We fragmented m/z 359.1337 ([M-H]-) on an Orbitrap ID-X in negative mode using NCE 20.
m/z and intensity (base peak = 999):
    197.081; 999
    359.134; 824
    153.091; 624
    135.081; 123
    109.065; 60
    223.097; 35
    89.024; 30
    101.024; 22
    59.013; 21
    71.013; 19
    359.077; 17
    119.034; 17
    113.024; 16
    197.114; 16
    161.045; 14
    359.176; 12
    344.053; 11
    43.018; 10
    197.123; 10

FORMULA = C16H24O9
NP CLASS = Terpenoids > Monoterpenoids
NAME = 8-Epideoxyloganic acid
SMILES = CC1CCC2C(C(=O)O)=COC(OC3OC(CO)C(O)C(O)C3O)C12
